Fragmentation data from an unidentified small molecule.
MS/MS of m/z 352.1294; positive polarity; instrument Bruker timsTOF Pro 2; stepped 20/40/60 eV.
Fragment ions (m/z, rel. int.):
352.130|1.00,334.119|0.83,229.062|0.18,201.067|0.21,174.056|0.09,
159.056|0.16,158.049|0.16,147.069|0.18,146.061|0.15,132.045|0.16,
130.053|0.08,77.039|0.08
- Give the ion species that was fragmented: [M+H]+
- What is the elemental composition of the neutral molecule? C19H17N3O4
- Please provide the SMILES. COc1ccc(NC(=O)c2nn(-c3ccc(OC)cc3)ccc2=O)cc1
- Annotated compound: N,1-bis(4-methoxyphenyl)-4-oxo-1,4-dihydropyridazine-3-carboxamide
